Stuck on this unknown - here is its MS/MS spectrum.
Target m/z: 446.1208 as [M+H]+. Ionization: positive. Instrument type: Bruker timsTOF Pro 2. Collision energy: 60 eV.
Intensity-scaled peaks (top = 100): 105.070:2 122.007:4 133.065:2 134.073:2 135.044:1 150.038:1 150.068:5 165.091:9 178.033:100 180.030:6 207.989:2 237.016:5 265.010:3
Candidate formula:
C21H23N3O4S2
Can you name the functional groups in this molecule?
amide; methoxy; thioether; benzene ring; thiophene; pyrimidine
Resolved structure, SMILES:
s1c2c(c3c(=O)[nH]c(SCC(=O)NCCc4ccc(OC)c(OC)c4)nc13)CCC2
